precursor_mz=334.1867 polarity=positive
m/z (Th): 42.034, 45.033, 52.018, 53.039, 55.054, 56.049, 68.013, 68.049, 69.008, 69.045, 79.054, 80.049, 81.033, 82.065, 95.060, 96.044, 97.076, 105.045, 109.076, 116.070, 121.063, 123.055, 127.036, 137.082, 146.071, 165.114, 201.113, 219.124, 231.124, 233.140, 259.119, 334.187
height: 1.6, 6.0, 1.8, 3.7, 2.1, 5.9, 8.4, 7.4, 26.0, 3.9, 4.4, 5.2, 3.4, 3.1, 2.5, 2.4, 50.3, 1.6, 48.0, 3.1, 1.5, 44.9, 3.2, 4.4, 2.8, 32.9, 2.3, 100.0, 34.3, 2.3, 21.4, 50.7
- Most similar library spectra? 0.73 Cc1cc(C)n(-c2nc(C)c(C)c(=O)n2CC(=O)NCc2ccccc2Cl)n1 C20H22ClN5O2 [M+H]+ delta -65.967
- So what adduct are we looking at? [M+H]+
- What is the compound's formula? C16H23N5O3
- What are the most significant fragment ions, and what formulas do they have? 219.124 C11H15N4O+; 109.076 C6H9N2+; 97.076 C5H9N2+
- Give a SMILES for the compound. CCc1cc(=O)n(CC(=O)NCCOC)c(-n2nc(C)cc2C)n1
- Instrument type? Orbitrap ID-X, MSn scans merged into one pseudo-MS2
- Collision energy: merged NCE 20/30/40/60
